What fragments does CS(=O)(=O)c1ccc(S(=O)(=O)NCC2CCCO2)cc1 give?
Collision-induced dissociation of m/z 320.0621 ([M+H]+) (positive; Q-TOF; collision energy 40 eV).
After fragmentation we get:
236.0039,67(C7H10NO4S2+) 235.9977,48 218.9779,179(C7H7O4S2+) 183.0223,431 173.0277,47 157.0310,34(C7H9O2S+) 155.0176,999 109.0109,191(C6H5S+) 107.0505,90 107.0129,32 105.0328,64 91.0542,122 85.0647,387(C5H9O+) 77.0397,104(C6H5+) 67.0543,81(C5H7+) 65.0378,40(C5H5+)
